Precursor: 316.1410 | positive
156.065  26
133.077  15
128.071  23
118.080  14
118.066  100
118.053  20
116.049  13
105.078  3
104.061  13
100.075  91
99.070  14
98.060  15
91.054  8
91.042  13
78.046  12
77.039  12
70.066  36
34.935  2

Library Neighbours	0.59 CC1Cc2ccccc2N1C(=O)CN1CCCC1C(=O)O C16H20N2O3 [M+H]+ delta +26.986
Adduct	[M+H]+
Neutral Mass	315.1331
Formula	C15H17N5O3
Fragments	156.065 C7H10NO3+, 128.071 C6H10NO2+, 100.075 C5H10NO+, 98.060 C5H8NO+, 70.066 C4H8N+
Diagnostic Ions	77.039 = phenyl; 70.066 = pyrrolinium (proline/pyrrolidine immonium)
Smiles	Cc1ccc(-c2nnn(CC(=O)N3CCCC3C(=O)O)n2)cc1
Name	1-{2-[5-(4-methylphenyl)-2H-1,2,3,4-tetrazol-2-yl]acetyl}pyrrolidine-2-carboxylic acid
Instrument	Bruker timsTOF Pro 2
Collision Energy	60 eV
Ccs	177.2
